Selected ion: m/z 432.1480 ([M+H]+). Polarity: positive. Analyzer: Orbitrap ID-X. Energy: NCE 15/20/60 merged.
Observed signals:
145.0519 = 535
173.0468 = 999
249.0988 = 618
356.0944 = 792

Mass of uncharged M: 431.1403
Possible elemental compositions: C22H25NO6S (+1.1 ppm), C24H27Cl2NO2 (-2.7 ppm), C15H28ClF2N5OS2 (+3.6 ppm), C18H24F3N5S2 (-4.2 ppm), C11H24F2N9O3PS (-4.9 ppm); 97 CHNOPSFCl formulas within 5 ppm
Give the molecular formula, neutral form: C22H25NO6S
Which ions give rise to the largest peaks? 356.0944 C19H18NO4S+; 249.0988 C13H15NO4+; 145.0519 C9H7NO+
What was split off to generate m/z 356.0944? C3H8O2
Best-matching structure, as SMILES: c1(C)cc(C)c(S(=O)(=O)Nc2ccc3oc(C)c(C(=O)OCCOC)c3c2)c(C)c1
